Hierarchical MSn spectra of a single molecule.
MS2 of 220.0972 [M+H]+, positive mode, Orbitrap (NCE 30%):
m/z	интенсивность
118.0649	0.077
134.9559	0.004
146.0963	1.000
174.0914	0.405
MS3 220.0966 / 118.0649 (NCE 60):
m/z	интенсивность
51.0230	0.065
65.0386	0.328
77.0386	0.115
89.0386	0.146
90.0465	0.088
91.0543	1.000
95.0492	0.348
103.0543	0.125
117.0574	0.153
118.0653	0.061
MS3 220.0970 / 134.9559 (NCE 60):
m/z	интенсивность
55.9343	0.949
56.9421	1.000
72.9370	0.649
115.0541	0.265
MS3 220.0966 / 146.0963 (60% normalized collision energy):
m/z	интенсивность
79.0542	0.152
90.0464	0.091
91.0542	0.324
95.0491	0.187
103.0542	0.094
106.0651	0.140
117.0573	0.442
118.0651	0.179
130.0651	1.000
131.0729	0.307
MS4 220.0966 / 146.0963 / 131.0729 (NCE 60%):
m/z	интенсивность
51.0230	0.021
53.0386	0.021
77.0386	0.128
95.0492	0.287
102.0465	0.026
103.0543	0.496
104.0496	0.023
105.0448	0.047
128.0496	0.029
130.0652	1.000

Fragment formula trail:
C12H14NO3+, minus C4H6O3 gives C8H8N+
C12H14NO3+, minus C2H2O3 gives C10H12N+, minus CH3 gives C9H9N+
Q: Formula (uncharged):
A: C12H13NO3
Q: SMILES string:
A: O=C(O)CN1C(=O)CCCc2ccccc21
